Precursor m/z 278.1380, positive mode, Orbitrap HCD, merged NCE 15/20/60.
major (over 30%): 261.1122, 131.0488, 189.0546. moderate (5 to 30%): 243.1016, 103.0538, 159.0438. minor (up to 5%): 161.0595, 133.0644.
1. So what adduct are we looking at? [M+NH4]+
2. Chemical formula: C15H16O4
3. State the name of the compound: Isomeranzin
4. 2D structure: COc1ccc2ccc(=O)oc2c1CC(=O)C(C)C
5. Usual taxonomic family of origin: Rutaceae
